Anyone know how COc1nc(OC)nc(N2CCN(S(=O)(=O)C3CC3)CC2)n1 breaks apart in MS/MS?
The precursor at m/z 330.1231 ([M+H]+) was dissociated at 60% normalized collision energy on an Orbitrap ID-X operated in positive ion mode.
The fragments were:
high (>30%): [155.056 [C5H7N4O2+], 157.072 [C5H9N4O2+], 169.072 [C6H9N4O2+], 170.080 [C6H10N4O2+], 183.088 [C7H11N4O2+], 210.099 [C8H12N5O2+], 224.115 [C9H14N5O2+]]
mid (5-30%): [171.088 [C6H11N4O2+]]
